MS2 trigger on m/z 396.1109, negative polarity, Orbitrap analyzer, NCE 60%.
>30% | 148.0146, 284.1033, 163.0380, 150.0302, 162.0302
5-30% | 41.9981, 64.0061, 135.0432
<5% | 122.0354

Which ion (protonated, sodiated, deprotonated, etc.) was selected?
[M-H]-
State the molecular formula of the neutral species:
C21H20ClN3O3
Give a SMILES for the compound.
COc1ccc(CCN2CC3=C(C2=O)C(c2ccccc2Cl)NC(=O)N3)cc1
